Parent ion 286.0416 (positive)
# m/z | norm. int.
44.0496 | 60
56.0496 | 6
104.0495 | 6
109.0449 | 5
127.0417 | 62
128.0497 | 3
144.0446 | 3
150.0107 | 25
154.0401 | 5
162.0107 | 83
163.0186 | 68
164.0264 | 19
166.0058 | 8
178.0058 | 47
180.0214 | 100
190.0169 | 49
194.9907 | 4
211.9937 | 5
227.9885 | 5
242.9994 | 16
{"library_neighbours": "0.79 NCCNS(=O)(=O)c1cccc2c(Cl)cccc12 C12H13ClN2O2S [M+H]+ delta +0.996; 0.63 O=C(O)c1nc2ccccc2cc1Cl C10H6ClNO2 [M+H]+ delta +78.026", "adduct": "[M+H]+", "candidate_formulas": "C5H11ClF3N3O5 (+1.4 ppm), C11H12ClN3O2S (+1.6 ppm), C9H14ClFNO4P (+3.6 ppm), C9H11N5O2S2 (-3.8 ppm), C10H17Cl2NO2S (-4.8 ppm); 24 CHNOPSFCl formulas within 5 ppm", "formula": "C11H12ClN3O2S", "class": "Organoheterocyclic compounds / Isoquinolines and derivatives", "smiles": "NCCNS(=O)(=O)c1ccc(Cl)c2ccncc12", "instrument": "Orbitrap ID-X", "collision_energy": "NCE 60"}
